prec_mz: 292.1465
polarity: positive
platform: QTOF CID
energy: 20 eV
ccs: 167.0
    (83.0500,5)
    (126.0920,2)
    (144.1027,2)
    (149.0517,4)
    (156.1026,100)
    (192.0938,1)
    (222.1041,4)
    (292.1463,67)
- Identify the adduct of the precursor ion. [M+H]+
- Formulas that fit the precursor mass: C15H18FN3O2 (+3.2 ppm), C9H20F3N3O4 (-4.7 ppm), C10H19ClFN7 (+6.1 ppm), C18H17N3O (+7.1 ppm), C10H16F3N7 (-9.3 ppm); 19 CHNOPSFCl formulas within 10 ppm
- Deduce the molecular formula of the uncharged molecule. C15H18FN3O2
- Fragment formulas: 222.1041 C11H13FN3O+; 156.1026 C8H14NO2+; 149.0517 C8H6FN2+; 83.0500 C5H7O+
- Which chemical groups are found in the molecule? tertiary amine; benzene ring; morpholine; imidazole; aryl fluoride
- Give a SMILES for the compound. O1CCN(Cc2nc3c(F)cccc3[nH]2)CC12CCOC2
